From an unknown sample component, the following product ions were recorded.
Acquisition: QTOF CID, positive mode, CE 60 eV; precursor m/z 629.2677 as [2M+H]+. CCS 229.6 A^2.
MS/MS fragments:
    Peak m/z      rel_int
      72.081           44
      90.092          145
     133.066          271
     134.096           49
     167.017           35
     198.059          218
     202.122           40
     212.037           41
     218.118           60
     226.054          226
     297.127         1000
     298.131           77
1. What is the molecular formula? C14H22N2O4S
2. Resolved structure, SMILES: CNS(=O)(=O)c1ccc(CCC(=O)NCC(C)CO)cc1
